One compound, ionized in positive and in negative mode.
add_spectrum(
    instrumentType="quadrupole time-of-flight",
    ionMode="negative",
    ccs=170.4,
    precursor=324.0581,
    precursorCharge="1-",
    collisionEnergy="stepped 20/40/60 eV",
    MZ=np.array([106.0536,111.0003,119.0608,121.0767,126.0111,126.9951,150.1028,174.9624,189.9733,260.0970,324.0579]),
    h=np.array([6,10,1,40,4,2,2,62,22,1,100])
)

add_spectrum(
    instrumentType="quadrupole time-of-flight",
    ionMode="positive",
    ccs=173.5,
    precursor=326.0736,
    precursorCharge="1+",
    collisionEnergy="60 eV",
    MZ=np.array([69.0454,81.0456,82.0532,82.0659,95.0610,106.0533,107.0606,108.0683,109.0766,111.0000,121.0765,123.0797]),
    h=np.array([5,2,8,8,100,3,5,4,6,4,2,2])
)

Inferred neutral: 325.0654 from 324.0581 as [M-H]-; 325.0663 from 326.0736 as [M+H]+
Question: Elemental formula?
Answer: C14H16ClN3O2S
Question: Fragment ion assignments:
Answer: from the [M+H]+ precursor, 109.0766 C6H9N2+; 95.0610 C5H7N2+; 82.0659 C5H8N+; 82.0532 C4H6N2+; 69.0454 C3H5N2+
Question: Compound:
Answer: 1-(3-chlorobenzenesulfonyl)-4-(1H-imidazol-2-yl)piperidine
Question: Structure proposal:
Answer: O=S(=O)(c1cccc(Cl)c1)N1CCC(c2ncc[nH]2)CC1
